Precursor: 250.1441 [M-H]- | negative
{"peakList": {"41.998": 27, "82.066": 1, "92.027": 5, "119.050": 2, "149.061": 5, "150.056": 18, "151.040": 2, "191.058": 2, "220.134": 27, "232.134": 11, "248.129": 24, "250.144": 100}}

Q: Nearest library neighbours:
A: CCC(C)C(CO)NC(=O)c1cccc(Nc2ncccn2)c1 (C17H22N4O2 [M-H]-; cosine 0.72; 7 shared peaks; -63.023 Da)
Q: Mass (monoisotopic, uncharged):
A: 251.1521
Q: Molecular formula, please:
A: C14H21NO3
Q: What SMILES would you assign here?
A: COc1cccc(C(=O)NC(CO)CC(C)C)c1
Q: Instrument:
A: Orbitrap ID-X, MSn scans merged into one pseudo-MS2
Q: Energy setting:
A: NCE 20/30/40/60 merged
